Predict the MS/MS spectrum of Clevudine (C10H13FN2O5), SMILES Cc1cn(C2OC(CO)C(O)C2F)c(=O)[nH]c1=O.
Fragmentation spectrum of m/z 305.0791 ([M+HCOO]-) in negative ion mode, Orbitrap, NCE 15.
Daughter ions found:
	259.0724(1.00) <C10H12FN2O5->
	44.9977(0.47)
	239.0663(0.20) <C10H11N2O5->
	305.0781(0.06)
	191.0453(0.04) <C9H7N2O3->
	196.0606(0.03) <C9H10NO4->
	125.0350(0.03) <C5H5N2O2->
	167.0454(0.03) <C7H7N2O3->
